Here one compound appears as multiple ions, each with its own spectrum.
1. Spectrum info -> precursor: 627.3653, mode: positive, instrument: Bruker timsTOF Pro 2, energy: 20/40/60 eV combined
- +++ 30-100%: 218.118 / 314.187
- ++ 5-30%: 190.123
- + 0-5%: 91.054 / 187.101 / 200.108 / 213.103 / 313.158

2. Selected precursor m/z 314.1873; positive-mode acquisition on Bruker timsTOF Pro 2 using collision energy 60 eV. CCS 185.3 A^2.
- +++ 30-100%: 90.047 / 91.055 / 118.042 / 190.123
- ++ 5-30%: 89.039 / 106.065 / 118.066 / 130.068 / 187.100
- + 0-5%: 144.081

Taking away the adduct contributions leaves 313.1790 from 627.3653 as [2M+H]+; 313.1800 from 314.1873 as [M+H]+.
Formula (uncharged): C18H23N3O2
Assign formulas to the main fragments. from the [2M+H]+ precursor, 314.187 C18H24N3O2+, 218.118 C13H16NO2+, 190.123 C12H16NO+
Report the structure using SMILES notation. Cc1cc(C)nn1Cc1ccc(C(=O)N2CCC(CO)C2)cc1
